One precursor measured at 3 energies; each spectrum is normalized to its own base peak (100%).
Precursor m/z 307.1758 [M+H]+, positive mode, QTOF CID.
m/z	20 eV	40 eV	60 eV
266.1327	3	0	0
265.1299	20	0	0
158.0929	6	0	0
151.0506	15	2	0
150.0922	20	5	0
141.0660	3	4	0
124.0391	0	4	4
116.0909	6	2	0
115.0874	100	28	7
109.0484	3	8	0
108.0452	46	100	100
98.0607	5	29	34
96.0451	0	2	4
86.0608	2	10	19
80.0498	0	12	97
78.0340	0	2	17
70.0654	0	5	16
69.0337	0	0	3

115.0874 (C5H11N2O+) dominates at low energy and 108.0452 (C6H6NO+) at high energy.
- What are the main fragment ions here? 265.1299 C12H17N4O3+; 151.0506 C7H7N2O2+; 150.0922 C9H12NO+; 115.0874 C5H11N2O+; 108.0452 C6H6NO+; 98.0607 C5H8NO+; 86.0608 C4H8NO+; 80.0498 C5H6N+
- Best-fit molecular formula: C15H22N4O3
- Name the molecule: N1-{[2-(propan-2-yloxy)pyridin-3-yl]methyl}pyrrolidine-1,3-dicarboxamide
- Putative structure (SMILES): C1(C(N)=O)CCN(C(=O)NCc2cccnc2OC(C)C)C1
